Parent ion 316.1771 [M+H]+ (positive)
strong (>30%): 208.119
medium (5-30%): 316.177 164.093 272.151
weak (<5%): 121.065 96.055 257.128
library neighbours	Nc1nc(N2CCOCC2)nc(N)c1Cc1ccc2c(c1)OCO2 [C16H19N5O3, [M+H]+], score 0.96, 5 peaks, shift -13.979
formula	C16H21N5O2
smiles	COc1ccc(Cc2c(N)nc(N3CCOCC3)nc2N)cc1
instrument	Orbitrap ID-X
collision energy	NCE 45%
